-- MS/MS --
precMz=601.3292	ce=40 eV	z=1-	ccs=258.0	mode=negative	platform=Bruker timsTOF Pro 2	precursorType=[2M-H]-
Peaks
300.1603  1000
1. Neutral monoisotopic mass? 301.1678
2. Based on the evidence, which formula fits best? C18H23NO3
3. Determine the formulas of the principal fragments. 300.1603 C18H22NO3-
4. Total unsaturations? 8
